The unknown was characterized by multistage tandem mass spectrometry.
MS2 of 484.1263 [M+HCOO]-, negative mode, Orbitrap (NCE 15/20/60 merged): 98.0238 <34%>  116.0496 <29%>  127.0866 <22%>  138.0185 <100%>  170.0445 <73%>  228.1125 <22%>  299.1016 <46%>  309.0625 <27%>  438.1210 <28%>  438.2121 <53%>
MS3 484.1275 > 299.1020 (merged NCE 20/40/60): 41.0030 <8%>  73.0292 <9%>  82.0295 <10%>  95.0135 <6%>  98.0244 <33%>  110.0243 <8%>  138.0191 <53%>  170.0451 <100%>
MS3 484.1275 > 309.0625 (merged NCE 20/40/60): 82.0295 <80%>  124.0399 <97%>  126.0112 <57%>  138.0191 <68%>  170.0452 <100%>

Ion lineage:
C24H23ClN3O6- -(C10H9NO2)-> C14H14ClN2O4-
1. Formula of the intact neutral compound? C23H22ClN3O4
2. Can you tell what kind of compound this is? Organic acids and derivatives > Peptidomimetics > Hybrid peptides
3. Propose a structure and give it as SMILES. COC(=O)C(Cc1c[nH]c2ccccc12)NC(=O)C1CC(=O)N(c2ccccc2Cl)C1
